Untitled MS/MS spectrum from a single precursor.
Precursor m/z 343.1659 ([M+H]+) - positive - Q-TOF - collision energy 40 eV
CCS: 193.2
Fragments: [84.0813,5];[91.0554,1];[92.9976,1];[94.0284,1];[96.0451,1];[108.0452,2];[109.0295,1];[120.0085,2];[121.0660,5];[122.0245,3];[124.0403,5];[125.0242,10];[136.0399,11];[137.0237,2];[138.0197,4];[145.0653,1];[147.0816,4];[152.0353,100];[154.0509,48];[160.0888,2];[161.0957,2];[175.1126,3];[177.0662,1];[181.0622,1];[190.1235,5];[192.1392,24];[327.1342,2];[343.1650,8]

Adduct [M+H]+ -> M = 343.1659 - 1.0073 = 342.1586 Da
56 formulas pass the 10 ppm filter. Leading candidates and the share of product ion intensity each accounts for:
C16H23FN2O5 -1.4 ppm, 100%
C19H22N2O4 +1.9 ppm, 100%
C14H23ClN6O2 +4.4 ppm, 100%
C13H23N6O3P +5.0 ppm, 100%
C12H19FN8O3 +6.5 ppm, 100%
Result: C19H22N2O4 (+1.9 ppm, RDBE 10). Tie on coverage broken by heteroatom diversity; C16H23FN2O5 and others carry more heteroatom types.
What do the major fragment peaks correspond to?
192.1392 C12H18NO+, loss of C7H5NO3
190.1235 C12H16NO+, loss of C7H7NO3
154.0509 C7H8NO3+, loss of C12H15NO
152.0353 C7H6NO3+, loss of C12H17NO
136.0399 C7H6NO2+, loss of C12H17NO2
121.0660 C8H9O+, loss of C11H14N2O3
84.0813 C5H10N+, loss of C14H13NO4; tetrahydropyridinium (piperidine type)
Which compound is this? 4-methoxy-5-[4-(3-methoxyphenyl)piperidine-1-carbonyl]-1,2-dihydropyridin-2-one, C19H22N2O4, SMILES COc1cccc(C2CCN(C(=O)c3c[nH]c(=O)cc3OC)CC2)c1.
